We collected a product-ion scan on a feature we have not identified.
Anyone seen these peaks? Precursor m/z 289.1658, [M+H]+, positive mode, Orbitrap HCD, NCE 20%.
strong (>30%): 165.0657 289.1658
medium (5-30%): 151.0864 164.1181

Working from [M+H]+: M = 289.1658 - 1.0073 = 288.1585 Da.
11 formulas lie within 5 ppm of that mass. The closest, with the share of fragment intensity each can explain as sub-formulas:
C15H20N4O2 -0.4 ppm, 100%
C7H22ClFN8O -1.4 ppm, 100%
C10H21ClN8 +2.6 ppm, 51%
C12H21FN4O3 -4.3 ppm, 51%
C8H17FN10O +5.0 ppm, 51%
Tied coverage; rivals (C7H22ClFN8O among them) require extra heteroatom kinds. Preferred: C15H20N4O2, -0.4 ppm, RDBE 8.
The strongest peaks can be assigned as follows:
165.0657 C8H9N2O2+, loss of C7H12N2
164.1181 C9H14N3+, loss of C6H7NO2
151.0864 C8H11N2O+, loss of C7H10N2O
Q: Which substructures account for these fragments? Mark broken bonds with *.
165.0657 *C(=O)N(C)c1ncccc1OC
151.0864 *C(=O)c1cc(C(C)C)nn1C
Everything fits COc1cccnc1N(C)C(=O)c1cc(C(C)C)nn1C, a C15H20N4O2 molecule.
